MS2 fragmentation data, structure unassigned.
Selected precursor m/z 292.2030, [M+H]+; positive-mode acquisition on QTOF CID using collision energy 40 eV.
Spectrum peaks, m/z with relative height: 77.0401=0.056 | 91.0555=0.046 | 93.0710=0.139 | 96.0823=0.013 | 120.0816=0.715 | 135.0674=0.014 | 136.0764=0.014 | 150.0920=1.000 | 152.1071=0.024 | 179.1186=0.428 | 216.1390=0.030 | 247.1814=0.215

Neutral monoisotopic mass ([M+H]+): 292.2030 - 1.0073 = 291.1957 Da
Entry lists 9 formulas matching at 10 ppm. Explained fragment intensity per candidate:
C16H25N3O2 +3.6 ppm, 90%
C11H26ClN7 +6.5 ppm, 55%
C9H22FN9O +8.9 ppm, 27%
Under C16H25N3O2, m/z 247.1814 reads as C15H23N2O+; under C11H26ClN7 it has no valid formula.
The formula C16H25N3O2 best accounts for the observed fragments, at +3.6 ppm and RDBE 6.
My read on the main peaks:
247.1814 C15H23N2O+, loss of formamide (or NH3 + CO) (CH3NO)
179.1186 C10H15N2O+, loss of C6H11NO
150.0920 C9H12NO+, loss of C7H14N2O
120.0816 C8H10N+, loss of C8H16N2O2
93.0710 C7H9+, loss of C9H17N3O2
91.0555 C7H7+, loss of C9H19N3O2
77.0401 C6H5+, loss of C10H21N3O2
Assign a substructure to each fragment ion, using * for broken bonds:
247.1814 *CN(Cc1ncc(C)c(OC)c1C)C1CCCC1
179.1186 *CN(*)Cc1ncc(C)c(OC)c1C
150.0920 *Cc1ncc(C)c(OC)c1C
120.0816 *Cc1ncc(C)c(*)c1C
The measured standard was 2-{cyclopentyl[(4-methoxy-3,5-dimethylpyridin-2-yl)methyl]amino}acetamide (C16H25N3O2), SMILES COc1c(C)cnc(CN(CC(N)=O)C2CCCC2)c1C.
